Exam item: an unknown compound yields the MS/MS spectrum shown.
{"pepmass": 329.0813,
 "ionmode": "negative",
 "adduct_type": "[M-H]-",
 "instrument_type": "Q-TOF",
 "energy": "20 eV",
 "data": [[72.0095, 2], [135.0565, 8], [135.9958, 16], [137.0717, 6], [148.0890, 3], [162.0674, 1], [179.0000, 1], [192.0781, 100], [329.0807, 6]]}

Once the [M-H]- adduct is accounted for, M = 329.0813 + 1.0073 = 330.0886 Da.
Accurate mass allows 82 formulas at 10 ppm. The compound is C16H15ClN4O2 (+0.7 ppm, 11 rings plus double bonds).
How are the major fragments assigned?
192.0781 C9H10N3O2-, loss of C7H4ClN
137.0717 C7H9N2O-, loss of C9H5ClN2O
135.9958 C7H3ClN-, loss of C9H11N3O2
135.0565 C7H7N2O-, loss of C9H7ClN2O
Candidate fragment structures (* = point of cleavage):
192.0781 *C(=O)NCC1CCOC1c1cn[nH]c1
137.0717 *C1CCOC1c1cn[nH]c1
135.9958 *c1cc(C#N)ccc1Cl
135.0565 *C1CCOC1c1cn[nH]c1
Solution: 2-chloro-5-cyano-N-{[(2S,3R)-2-(1H-pyrazol-4-yl)oxolan-3-yl]methyl}benzamide (C16H15ClN4O2), SMILES N#Cc1ccc(Cl)c(C(=O)NCC2CCOC2c2cn[nH]c2)c1.
